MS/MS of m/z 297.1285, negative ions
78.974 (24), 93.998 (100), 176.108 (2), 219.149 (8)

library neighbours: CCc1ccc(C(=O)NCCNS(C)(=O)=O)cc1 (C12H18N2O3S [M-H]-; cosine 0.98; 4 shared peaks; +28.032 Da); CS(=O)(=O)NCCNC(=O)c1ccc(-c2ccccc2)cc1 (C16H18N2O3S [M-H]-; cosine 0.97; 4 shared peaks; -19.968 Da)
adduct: [M-H]-
formula: C14H22N2O3S
fragments: 219.149 C13H19N2O-, 93.998 CH4NO2S-, 78.974 HNO2S-
smiles: CC(C)(C)c1ccc(C(=O)NCCNS(C)(=O)=O)cc1
name: 4-tert-butyl-N-(2-methanesulfonamidoethyl)benzamide
instrument: Bruker timsTOF Pro 2
collision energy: 40 eV
ccs: 181.2
